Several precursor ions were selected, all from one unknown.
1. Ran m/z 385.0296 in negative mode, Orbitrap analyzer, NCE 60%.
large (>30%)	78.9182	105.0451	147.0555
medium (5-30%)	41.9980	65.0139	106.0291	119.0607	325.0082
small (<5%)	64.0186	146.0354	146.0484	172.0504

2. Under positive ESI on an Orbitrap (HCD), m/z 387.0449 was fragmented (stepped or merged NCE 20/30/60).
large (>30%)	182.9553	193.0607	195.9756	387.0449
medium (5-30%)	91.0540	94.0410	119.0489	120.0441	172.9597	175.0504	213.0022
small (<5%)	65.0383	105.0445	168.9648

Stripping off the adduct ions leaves 386.0369 from 385.0296 as [M-H]-; 386.0376 from 387.0449 as [M+H]+.
formula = C17H15BrN4O2
fragments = from the [M-H]- precursor, 147.0555 C8H7N2O-, 119.0607 C7H7N2-, 105.0451 C6H5N2-, 78.9182 Br-, 41.9980 CNO-
smiles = CC(=NNC(=O)c1cc(-c2ccc(C)o2)[nH]n1)c1ccc(Br)cc1
